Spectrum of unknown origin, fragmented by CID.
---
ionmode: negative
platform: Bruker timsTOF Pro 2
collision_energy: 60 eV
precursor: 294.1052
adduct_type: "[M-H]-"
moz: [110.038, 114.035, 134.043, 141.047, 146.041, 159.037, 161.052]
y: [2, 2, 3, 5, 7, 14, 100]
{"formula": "C17H14FN3O", "smiles": "NC(=O)c1cccc(CNc2ccnc3c(F)cccc23)c1"}
